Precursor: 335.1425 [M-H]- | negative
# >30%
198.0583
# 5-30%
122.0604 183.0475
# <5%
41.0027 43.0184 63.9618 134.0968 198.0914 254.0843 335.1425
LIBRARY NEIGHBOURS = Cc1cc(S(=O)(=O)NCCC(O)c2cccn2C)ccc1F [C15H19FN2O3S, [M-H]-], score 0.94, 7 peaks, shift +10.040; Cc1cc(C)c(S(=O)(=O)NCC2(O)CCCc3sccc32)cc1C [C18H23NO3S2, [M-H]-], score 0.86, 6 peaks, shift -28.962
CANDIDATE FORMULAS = C10H18F6N6 (+0.2 ppm), C17H24N2O3S (-2.9 ppm), C11H23F3N2O6 (-3.1 ppm); 27 CHNOPSFCl formulas within 5 ppm
FORMULA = C17H24N2O3S
PRECURSOR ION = C17H23N2O3S-
FRAGMENTS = 198.0583 C9H12NO2S-, 183.0475 C9H11O2S-, 122.0604 C7H8NO-
SMILES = Cc1cc(C)c(S(=O)(=O)NCCC(O)c2cccn2C)cc1C
INSTRUMENT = Orbitrap ID-X
COLLISION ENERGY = 45% (normalized)
